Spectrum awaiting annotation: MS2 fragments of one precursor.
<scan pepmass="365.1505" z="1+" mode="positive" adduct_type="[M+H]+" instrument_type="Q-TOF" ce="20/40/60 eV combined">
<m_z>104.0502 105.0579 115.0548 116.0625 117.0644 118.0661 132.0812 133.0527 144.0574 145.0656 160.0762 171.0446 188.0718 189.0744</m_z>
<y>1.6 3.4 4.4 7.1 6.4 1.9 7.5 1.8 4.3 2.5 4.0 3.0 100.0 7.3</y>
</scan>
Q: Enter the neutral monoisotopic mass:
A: 364.1423
Q: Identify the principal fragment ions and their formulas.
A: 188.0718 C11H10NO2+; 132.0812 C9H10N+; 116.0625 C9H8+
Q: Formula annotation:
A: C21H20N2O4
Q: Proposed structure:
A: O=C1CCCc2cc(C(=O)N3CCc4ccccc4C3C(=O)O)ccc2N1
